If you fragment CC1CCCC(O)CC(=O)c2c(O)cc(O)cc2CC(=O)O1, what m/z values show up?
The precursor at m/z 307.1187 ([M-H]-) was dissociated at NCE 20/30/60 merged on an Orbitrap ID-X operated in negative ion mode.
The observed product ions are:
(41.003 8)
(65.003 3)
(81.034 31)
(93.034 5)
(103.055 7)
(105.034 14)
(115.076 3)
(122.037 11)
(123.045 50)
(147.045 25)
(149.024 43)
(190.027 6)
(191.034 96)
(203.034 3)
(204.042 3)
(215.034 11)
(263.127 83)
(265.107 54)
(289.107 51)
(307.117 100)
